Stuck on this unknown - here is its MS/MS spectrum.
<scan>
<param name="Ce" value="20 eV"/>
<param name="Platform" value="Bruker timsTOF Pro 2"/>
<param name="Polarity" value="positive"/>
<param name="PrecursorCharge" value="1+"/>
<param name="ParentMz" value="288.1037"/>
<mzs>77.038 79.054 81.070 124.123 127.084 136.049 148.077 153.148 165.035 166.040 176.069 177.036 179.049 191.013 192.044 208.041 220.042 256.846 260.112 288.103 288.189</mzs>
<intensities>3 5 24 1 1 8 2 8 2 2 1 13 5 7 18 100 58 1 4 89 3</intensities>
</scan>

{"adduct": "[M+H-H2O]+", "neutral_mass": "305.1063", "precursor_ion": "C16H15FNO3+", "fragments": "220.042 C11H7FNO3+; 208.041 C10H7FNO3+; 81.070 C6H9+; 79.054 C6H7+", "diagnostic_ions": "77.038 = phenyl", "formula": "C16H16FNO4", "rdbe": "9", "groups": "amide, alcohol, benzene ring, aryl fluoride", "smiles": "O=C(NCC1(O)CCCC1)c1cc(=O)c2ccc(F)cc2o1"}
